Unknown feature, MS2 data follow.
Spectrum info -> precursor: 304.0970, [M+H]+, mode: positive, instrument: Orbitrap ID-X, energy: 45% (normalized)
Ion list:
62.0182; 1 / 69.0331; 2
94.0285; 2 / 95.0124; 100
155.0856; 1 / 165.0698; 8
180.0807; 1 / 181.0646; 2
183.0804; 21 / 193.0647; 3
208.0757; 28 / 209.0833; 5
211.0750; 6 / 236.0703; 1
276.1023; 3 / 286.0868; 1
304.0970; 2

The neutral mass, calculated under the [M+H]+ assumption, is 304.0970 - 1.0073 = 303.0897 Da.
Candidate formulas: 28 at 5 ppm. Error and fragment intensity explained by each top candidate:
C10H15FN5O3P +0.2 ppm, 99%
C11H15ClFN5O2 -0.4 ppm, 99%
C19H13NO3 +0.6 ppm, 99%
C9H11F2N7O3 +1.9 ppm, 96%
C16H14FNO4 -3.2 ppm, 99%
Tied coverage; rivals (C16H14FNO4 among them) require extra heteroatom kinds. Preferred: C19H13NO3, +0.6 ppm, RDBE 14.
Fragment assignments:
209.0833 C14H11NO+, loss of C5H3O2
208.0757 C14H10NO+, loss of C5H4O2
193.0647 C14H9O+, loss of C5H5NO2
165.0698 C13H9+, loss of C6H5NO3
95.0124 C5H3O2+, loss of C14H11NO
Best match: c1coc(C(=O)Nc2ccc(-c3cc4ccccc4o3)cc2)c1 [C19H13NO3]
